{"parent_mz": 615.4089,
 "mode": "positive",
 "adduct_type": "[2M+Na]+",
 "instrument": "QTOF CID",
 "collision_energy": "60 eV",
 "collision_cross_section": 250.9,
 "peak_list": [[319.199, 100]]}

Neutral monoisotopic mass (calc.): 296.2100. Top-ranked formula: C16H28N2O3. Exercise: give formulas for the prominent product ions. 319.199 C16H28N2NaO3+.
